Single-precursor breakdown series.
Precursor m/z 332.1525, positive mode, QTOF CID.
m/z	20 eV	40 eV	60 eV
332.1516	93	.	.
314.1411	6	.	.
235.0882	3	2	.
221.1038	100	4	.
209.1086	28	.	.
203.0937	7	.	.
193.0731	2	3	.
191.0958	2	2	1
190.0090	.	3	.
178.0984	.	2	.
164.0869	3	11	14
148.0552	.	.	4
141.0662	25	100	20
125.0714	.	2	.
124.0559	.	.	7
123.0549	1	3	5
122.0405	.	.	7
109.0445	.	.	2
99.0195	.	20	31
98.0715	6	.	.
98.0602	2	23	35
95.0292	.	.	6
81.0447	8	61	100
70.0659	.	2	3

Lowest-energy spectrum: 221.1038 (C10H13N4O2+) on top. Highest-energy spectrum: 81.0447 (C4H5N2+) on top.
Precursor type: [M+H]+. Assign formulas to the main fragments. 221.1038 C10H13N4O2+, 209.1086 C11H14FN2O+, 164.0869 C10H11FN+, 141.0662 C6H9N2O2+, 99.0195 C3H3N2O2+, 98.0602 C5H8NO+, 81.0447 C4H5N2+. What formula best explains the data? C16H18FN5O2. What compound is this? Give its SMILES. O=C(NCc1cc[nH]n1)NC1CCCN(c2cccc(F)c2)C1=O.
